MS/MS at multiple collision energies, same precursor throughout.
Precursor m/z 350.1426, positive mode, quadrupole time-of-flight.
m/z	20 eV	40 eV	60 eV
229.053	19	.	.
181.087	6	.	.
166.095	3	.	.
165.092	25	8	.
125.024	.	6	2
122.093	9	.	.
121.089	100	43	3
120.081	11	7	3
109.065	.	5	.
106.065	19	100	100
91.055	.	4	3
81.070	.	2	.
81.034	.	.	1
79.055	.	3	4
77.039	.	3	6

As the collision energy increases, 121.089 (C8H11N+) gives way to 106.065 (C7H8N+) as the dominant ion.
ADDUCT	[M+H]+
FRAGMENTS	229.053 C10H13O4S+, 165.092 C10H13O2+, 121.089 C8H11N+, 120.081 C8H10N+, 106.065 C7H8N+
FORMULA	C18H23NO4S
SMILES	CCOc1ccc(S(=O)(=O)N(CC)c2ccccc2)cc1OCC
NAME	3,4-diethoxy-N-ethyl-N-phenylbenzene-1-sulfonamide
